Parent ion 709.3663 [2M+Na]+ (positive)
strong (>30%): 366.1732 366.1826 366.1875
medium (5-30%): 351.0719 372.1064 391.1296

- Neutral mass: 343.1896
- Which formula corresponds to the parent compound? C19H25N3O3
- Ion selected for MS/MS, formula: C38H50N6NaO6+
- MS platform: Bruker timsTOF Pro 2
- Collision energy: 20/40/60 eV combined
- Collision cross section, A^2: 252.8
